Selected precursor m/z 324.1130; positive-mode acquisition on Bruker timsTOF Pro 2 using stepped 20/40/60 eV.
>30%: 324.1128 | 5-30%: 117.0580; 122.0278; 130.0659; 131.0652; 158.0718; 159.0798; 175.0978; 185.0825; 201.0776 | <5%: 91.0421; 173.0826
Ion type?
[M+H]+
Give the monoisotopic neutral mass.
323.1052
What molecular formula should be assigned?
C13H17N5O3S
Structure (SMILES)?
CN(CC(=O)NCc1ccnc(-n2cccn2)c1)S(C)(=O)=O
